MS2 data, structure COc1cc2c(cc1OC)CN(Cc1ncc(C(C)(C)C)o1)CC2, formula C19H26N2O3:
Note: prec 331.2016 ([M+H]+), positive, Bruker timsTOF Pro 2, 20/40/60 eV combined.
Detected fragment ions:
strong (>30%): 206.1183 [C12H16NO2+] 331.2022 [C19H27N2O3+]
medium (5-30%): 138.0921 [C8H12NO+] 164.0840 [C10H12O2+] 165.0916 [C10H13O2+] 174.0921 [C11H12NO+] 175.0995 [C11H13NO+] 177.0917 [C11H13O2+] 178.0983 [C11H14O2+] 179.1074 [C11H15O2+]
weak (<5%): 96.0819 [C6H10N+] 146.0736 [C10H10O+] 160.0763 [C10H10NO+] 190.0868 [C11H12NO2+] 191.0945 [C11H13NO2+] 192.1024 [C11H14NO2+]
CCS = 191.5
